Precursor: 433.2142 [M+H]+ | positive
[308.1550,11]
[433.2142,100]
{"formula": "C24H25FN6O", "fragments": "308.1550 C19H19FN3+", "class": "Benzimidazoles", "smiles": "CN(c1nccc(=O)[nH]1)C1CCN(c2nc3ccccc3n2Cc2ccc(F)cc2)CC1", "name": "Mizolastine", "instrument": "Orbitrap ID-X", "collision_energy": "NCE 15"}
